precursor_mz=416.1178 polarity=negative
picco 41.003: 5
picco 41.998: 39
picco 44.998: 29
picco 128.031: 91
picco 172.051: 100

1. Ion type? [M+HCOO]-
2. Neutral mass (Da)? 371.1194
3. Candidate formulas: C18H15F2N5O2 (+0.6 ppm), C12H21Cl2F2N7 (-2.0 ppm), C11H22ClN5O7 (-3.2 ppm), C17H20ClF2N3O2 (-4.3 ppm); 50 CHNOPSFCl formulas within 5 ppm
4. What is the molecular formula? C18H15F2N5O2
5. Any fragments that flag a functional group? 41.998 = cyanate
6. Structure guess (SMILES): O=C(NCCn1nc(-c2cccnc2)ccc1=O)Nc1ccc(F)cc1F
7. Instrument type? Orbitrap ID-X
8. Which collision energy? NCE 60
